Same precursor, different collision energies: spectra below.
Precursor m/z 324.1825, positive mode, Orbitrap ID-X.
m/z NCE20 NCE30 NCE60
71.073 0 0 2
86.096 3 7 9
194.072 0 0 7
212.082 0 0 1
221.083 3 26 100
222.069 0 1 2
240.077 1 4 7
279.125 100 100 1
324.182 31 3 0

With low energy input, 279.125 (C16H15N4O+) is the prominent product ion; with high energy input, 221.083 (C13H9N4+) is.
{"adduct": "[M+H]+", "formula": "C18H21N5O", "smiles": "CC(CN(C)C)NC(=O)c1cccc2[nH]c(-c3ccncc3)nc12"}
